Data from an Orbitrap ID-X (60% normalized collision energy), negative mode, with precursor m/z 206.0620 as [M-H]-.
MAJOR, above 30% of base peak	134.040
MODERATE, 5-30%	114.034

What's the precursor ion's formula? C11H9FNO2-
Which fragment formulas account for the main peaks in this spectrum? 134.040 C8H5FN-, 114.034 C8H4N-
m/z 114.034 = C8H4N-
What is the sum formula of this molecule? C11H10FNO2
Canonical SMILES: O=C(O)CCn1ccc2ccc(F)cc21
